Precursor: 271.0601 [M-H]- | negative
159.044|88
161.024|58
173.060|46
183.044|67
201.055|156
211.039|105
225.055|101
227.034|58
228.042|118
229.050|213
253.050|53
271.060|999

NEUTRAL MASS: 272.0685
CANDIDATE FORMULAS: C9H21O3PS2 (+1.5 ppm), C7H16N2O7S (-1.6 ppm), C8H9FN6O4 (+1.6 ppm), C9H5FN10 (-3.3 ppm), C15H12O5 (-4.0 ppm); 18 CHNOPSFCl formulas within 5 ppm
FORMULA: C15H12O5
FRAGMENTS: 229.050 C13H9O4-, 228.042 C13H8O4-, 201.055 C12H9O3-
CLASS: Organic oxygen compounds > Organooxygen compounds
SMILES: O=C1COc2cc(O)ccc2-c2cc(O)c(O)cc2C1
NAME: Protosappanin A
MAIN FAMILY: Fabaceae
INSTRUMENT: Orbitrap ID-X
COLLISION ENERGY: stepped or merged NCE 20/45/60
